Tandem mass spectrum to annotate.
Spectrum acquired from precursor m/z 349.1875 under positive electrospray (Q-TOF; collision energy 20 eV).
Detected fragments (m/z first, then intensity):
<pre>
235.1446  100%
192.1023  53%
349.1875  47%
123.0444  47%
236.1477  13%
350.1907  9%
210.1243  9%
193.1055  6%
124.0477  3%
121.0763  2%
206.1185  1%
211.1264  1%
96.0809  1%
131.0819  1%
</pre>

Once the [M+H]+ adduct is accounted for, M = 349.1875 - 1.0073 = 348.1802 Da.
Mass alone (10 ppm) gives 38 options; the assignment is C17H24N4O4, error +1.3 ppm, RDBE 8.
With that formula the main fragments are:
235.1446 C13H19N2O2+, loss of C4H6N2O2
210.1243 C10H16N3O2+, loss of C7H9NO2
192.1023 C11H14NO2+, loss of C6H11N3O2
123.0444 C7H7O2+, loss of C10H18N4O2
Cleaved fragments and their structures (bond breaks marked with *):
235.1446 *CN1CCC(NC(=O)c2cc(C)oc2C)CC1
210.1243 *C1CCN(Cc2noc(COC)n2)CC1
123.0444 *C(=O)c1cc(C)oc1C
Compound: c1(CN2CCC(NC(=O)c3cc(C)oc3C)CC2)noc(COC)n1; Formula: C17H24N4O4
